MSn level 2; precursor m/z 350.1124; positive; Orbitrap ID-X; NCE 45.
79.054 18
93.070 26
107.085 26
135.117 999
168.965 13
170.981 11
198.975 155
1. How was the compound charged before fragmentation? [M+H]+
2. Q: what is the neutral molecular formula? C18H24BrNO
3. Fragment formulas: 198.975 C8H8BrO+; 135.117 C10H15+
4. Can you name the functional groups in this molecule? methoxy, secondary amine, benzene ring, aryl bromide
5. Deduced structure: COc1ccc(Br)cc1CNC12CC3CC(CC(C3)C1)C2
6. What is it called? ABMA
